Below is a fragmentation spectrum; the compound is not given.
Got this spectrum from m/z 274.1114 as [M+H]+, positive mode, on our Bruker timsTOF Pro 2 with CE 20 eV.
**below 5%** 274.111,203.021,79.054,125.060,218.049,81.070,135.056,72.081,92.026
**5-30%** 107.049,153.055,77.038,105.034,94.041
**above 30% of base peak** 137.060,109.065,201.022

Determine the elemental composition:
C12H19NO4S
Predicted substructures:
methoxy; sulfonamide; benzene ring
What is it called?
2,5-dimethoxy-N-(2-methylpropyl)benzene-1-sulfonamide
Translate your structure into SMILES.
COc1ccc(OC)c(S(=O)(=O)NCC(C)C)c1
